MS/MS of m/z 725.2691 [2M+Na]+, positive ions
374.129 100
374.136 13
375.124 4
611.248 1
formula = C17H19F2N3O3
rdbe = 9
instrument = Bruker timsTOF Pro 2
collision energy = 20 eV
ccs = 253.4
